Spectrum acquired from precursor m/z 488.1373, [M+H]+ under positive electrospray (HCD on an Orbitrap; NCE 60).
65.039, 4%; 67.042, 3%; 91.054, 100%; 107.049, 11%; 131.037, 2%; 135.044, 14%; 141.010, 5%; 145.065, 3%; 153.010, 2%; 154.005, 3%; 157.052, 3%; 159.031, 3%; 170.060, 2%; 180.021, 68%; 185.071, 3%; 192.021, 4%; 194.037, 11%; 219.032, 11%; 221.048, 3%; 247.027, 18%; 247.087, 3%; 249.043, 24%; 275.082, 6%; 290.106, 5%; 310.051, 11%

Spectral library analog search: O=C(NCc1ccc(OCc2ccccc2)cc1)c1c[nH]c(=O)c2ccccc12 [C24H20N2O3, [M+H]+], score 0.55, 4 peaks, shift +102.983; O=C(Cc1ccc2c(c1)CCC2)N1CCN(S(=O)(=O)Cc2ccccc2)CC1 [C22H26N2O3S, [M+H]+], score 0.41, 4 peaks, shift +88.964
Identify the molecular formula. C27H22ClN3O4
Assign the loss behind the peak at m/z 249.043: C15H13NO2
Can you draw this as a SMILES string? c1(Cl)ccc2c(c1)-c1c(c(C(=O)N(Cc3ccccc3)Cc3ccc(C(=O)O)cc3)nn1C)CO2
Proposed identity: Nidufexor
